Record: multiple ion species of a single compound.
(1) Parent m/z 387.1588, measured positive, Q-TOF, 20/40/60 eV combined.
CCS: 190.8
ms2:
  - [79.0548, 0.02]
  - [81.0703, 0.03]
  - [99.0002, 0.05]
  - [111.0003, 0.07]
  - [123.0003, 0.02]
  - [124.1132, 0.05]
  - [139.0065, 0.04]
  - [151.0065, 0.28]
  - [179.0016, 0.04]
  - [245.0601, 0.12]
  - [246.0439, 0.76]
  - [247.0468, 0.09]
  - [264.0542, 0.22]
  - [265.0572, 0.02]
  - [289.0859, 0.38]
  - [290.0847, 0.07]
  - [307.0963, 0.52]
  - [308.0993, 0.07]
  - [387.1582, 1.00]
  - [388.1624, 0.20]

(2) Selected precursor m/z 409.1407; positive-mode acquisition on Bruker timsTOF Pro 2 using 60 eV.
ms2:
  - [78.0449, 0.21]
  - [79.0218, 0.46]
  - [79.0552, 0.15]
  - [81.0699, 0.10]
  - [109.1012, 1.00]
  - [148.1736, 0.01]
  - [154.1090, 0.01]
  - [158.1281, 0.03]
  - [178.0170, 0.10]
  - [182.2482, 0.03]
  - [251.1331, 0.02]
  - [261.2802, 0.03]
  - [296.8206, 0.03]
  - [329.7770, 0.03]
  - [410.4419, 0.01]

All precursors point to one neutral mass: 386.1515 from 387.1588 as [M+H]+; 386.1515 from 409.1407 as [M+Na]+.
{"formula": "C20H23ClN4O2", "fragments": "from the [M+H]+ precursor, 307.0963 C14H16ClN4O2+, 289.0859 C14H14ClN4O+, 246.0439 C12H9ClN3O+, 124.1132 C8H14N+, 111.0003 C6H4Cl+", "smiles": "O=C(c1nc(C2CC2)n(-c2ccccc2Cl)n1)N1CCOC2(CCCC2)C1"}
